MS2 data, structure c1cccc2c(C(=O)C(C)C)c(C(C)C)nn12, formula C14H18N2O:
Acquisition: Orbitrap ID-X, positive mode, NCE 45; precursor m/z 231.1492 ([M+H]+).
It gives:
41.0386 0.74 (C3H5+) | 43.0543 1.00 (C3H7+) | 119.0604 0.97 (C7H7N2+) | 132.0683 0.48 | 144.0808 0.91 (C10H10N+) | 145.0762 0.63 (C9H9N2+) | 146.0839 0.52 (C9H10N2+) | 161.1075 0.77 (C10H13N2+)
